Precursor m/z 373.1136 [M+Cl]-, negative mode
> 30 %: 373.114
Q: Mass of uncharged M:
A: 338.1442
Q: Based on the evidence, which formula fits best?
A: C17H20F2N2O3
Q: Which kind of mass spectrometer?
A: Orbitrap ID-X
Q: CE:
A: NCE 20
